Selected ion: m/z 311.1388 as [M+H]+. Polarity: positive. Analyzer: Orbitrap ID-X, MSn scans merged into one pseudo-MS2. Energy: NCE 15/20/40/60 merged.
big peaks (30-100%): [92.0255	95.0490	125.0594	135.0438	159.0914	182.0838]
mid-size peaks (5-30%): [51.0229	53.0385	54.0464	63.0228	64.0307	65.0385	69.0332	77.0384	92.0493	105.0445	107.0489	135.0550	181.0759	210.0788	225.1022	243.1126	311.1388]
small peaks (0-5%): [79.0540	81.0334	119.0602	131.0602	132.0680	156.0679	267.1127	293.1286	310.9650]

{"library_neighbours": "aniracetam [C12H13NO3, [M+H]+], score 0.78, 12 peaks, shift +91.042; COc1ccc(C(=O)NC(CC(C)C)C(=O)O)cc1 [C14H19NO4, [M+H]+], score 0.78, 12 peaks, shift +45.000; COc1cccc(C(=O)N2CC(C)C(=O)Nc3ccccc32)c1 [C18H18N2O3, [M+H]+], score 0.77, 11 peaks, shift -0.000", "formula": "C18H18N2O3", "fragments": "159.0914 C10H11N2+; 135.0438 C8H7O2+; 92.0255 C6H4O+", "smiles": "COc1cccc(C(=O)N2c3ccccc3NC(=O)CC2C)c1"}
